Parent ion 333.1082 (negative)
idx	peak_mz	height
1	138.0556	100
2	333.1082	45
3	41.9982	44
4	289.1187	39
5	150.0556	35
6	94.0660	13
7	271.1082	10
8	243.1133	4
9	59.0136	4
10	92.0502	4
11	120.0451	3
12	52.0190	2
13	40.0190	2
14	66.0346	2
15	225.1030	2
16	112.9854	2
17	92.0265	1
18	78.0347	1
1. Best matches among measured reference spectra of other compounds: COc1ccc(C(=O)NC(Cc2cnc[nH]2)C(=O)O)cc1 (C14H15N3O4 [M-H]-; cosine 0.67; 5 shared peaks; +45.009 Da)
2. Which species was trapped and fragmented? [M-H]-
3. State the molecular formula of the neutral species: C16H18N2O6
4. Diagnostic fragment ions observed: 59.0136 = acetate or sugar cross-ring ion; 41.9982 = cyanate
5. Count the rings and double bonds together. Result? 9
6. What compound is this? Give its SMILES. COc1cccc(C(=O)NC2CC(N)(C(=O)O)C3C(C(=O)O)C23)c1
7. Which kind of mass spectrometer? Orbitrap ID-X, MSn scans merged into one pseudo-MS2
8. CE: stepped or merged NCE 20/30/40/60
